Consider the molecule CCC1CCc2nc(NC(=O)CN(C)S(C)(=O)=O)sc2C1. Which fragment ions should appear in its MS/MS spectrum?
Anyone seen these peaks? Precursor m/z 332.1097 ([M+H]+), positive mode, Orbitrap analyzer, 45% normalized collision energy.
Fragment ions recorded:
# +, <5%
168.0842 [C9H14NS+]; 182.0874 [C9H14N2S+]; 193.0794 [C10H13N2S+]; 223.0904 [C11H15N2OS+]
# ++, 5-30%
209.0745 [C10H13N2OS+]
# +++, >30%
44.0494 [C2H6N+]; 122.0268 [C3H8NO2S+]; 183.0950 [C9H15N2S+]; 195.0950 [C10H15N2S+]
